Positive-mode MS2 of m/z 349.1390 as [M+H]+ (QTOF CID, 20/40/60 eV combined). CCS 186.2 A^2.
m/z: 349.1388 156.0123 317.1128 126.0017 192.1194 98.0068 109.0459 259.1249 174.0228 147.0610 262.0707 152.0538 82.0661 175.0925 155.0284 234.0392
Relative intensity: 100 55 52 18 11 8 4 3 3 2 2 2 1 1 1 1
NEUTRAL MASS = 348.1308
PRECURSOR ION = C18H22FN2O2S+
FRAGMENTS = 317.1128 C17H18FN2OS+, 192.1194 C12H15FN+, 156.0123 C6H6NO2S+, 109.0459 C7H6F+
NEUTRAL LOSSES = CH4O (methanol) to 317.1128
DIAGNOSTIC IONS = 109.0459 = fluorobenzyl
FORMULA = C18H21FN2O2S
RDBE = 9
GROUPS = amide, methoxy, benzene ring, piperidine, thiazole, aryl fluoride
SMILES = COCc1nc(C(=O)N2CCC(Cc3ccc(F)cc3)CC2)cs1
